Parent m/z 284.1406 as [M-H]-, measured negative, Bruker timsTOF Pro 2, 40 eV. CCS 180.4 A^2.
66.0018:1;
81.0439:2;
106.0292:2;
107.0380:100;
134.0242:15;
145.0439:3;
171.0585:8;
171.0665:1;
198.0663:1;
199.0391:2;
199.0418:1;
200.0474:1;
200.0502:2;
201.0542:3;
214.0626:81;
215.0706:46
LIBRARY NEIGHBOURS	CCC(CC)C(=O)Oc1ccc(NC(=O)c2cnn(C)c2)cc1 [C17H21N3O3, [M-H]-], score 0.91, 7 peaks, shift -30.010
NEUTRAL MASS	285.1477
FORMULA	C16H19N3O2
PRECURSOR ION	C16H18N3O2-
FRAGMENTS	215.0706 C11H9N3O2-; 214.0626 C11H8N3O2-; 171.0585 C10H7N2O-; 134.0242 C7H4NO2-; 107.0380 C6H5NO-
GROUPS	amide; benzene ring; pyrazole
SMILES	Cn1cc(C(=O)Nc2ccc(OC3CCCC3)cc2)cn1
NAME	N-[4-(cyclopentyloxy)phenyl]-1-methyl-1H-pyrazole-4-carboxamide
